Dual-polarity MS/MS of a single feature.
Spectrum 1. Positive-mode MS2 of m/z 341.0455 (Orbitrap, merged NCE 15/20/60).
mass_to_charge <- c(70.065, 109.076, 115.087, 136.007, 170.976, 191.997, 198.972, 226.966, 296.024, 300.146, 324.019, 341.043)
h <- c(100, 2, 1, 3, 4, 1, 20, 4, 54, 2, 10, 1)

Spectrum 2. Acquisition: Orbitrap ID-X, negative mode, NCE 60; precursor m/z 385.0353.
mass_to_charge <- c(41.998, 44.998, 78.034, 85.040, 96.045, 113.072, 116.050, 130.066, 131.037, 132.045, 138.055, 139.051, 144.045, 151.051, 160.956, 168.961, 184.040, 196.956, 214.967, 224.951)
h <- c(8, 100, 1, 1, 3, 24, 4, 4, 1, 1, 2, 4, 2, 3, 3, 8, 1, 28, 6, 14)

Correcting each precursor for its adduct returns 340.0382 from 341.0455 as [M+H]+, 340.0371 from 385.0353 as [M+HCOO]-.
Q: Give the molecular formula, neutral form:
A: C15H14Cl2N2O3
Q: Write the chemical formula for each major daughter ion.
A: from the [M+H]+ precursor, 324.019 C15H12Cl2NO3+, 296.024 C14H12Cl2NO2+, 226.966 C10H5Cl2O2+, 198.972 C9H5Cl2O+, 70.065 C4H8N+
Q: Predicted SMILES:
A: NC(=O)C1CCCN1C(=O)Cc1coc2c(Cl)c(Cl)ccc12
